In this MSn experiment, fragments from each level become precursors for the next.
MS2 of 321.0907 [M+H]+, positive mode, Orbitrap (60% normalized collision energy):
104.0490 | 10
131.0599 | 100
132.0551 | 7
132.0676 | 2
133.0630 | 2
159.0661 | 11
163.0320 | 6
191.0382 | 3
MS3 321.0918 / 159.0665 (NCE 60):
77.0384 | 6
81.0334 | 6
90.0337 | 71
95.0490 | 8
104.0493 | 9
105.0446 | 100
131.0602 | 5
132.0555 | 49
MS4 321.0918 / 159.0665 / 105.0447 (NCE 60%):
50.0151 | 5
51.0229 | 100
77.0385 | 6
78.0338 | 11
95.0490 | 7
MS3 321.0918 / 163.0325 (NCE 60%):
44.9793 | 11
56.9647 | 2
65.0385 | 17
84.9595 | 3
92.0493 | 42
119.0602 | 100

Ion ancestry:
C16H13N6S+, minus C8H6N2S gives C8H7N4+, minus C2H2N2 gives C6H5N2+
C16H13N6S+, minus C8H6N4 gives C8H7N2S+
1. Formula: C16H12N6S
2. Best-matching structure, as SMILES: c1ccc2[nH]c(CSc3n[nH]c4nc5ccccc5n34)nc2c1
